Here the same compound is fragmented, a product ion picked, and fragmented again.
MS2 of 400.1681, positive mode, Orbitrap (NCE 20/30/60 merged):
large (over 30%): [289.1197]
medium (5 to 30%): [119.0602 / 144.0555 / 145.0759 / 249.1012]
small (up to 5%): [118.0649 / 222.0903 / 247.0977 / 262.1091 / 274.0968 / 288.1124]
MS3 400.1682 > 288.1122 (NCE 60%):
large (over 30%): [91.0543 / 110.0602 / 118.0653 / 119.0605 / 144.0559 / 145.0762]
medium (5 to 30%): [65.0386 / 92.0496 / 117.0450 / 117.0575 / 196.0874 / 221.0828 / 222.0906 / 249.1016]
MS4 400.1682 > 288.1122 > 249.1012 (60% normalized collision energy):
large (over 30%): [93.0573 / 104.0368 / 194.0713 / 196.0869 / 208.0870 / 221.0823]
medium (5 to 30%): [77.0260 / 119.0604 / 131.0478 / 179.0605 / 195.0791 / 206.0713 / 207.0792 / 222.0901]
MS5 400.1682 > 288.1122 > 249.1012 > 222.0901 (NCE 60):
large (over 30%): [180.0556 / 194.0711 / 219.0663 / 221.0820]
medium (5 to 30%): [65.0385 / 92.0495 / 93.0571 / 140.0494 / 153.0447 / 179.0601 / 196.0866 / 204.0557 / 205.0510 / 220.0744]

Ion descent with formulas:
C22H19FN7+ -(C6H7FN)-> C16H12N6+ -(C2HN)-> C14H11N5+ -(CHN)-> C13H10N4+
adduct: [M+H]+
formula: C22H18FN7
smiles: Cc1cccc(-c2[nH]c(CNc3ccccc3F)nc2-c2ccc3ncnn3c2)n1
name: vactosertib
